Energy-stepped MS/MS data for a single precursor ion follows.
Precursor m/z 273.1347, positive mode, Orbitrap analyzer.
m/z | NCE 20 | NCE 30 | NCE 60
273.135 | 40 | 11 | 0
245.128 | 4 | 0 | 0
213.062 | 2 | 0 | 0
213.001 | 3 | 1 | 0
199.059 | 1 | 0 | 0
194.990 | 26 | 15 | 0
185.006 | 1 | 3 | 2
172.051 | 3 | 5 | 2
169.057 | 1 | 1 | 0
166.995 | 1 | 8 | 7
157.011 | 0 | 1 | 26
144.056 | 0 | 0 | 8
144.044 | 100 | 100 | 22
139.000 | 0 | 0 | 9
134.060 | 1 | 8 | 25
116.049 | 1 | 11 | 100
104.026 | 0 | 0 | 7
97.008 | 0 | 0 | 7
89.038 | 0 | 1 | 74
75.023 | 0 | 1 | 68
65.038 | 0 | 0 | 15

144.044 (C9H6NO+) rules the low-energy spectrum, and 116.049 (C8H6N+) rules the high-energy one.
- Identify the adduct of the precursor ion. [M+H]+
- Molecular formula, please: C14H16N4O2
- Suggested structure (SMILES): COC1CCN(C(=O)c2cccc(-n3ccnn3)c2)C1
